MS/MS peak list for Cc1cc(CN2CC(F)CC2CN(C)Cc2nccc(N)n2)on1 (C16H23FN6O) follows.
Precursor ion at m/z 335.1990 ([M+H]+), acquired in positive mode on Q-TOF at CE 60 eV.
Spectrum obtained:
>30%: 96.0448
5-30%: 68.0501; 94.0658; 108.0811; 114.0718; 118.0653
<5%: 79.0546; 80.0503; 82.0658; 91.0553; 102.0726; 106.0659; 109.0633; 112.0555; 126.0717; 128.0877
Ion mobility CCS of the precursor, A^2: 173.8
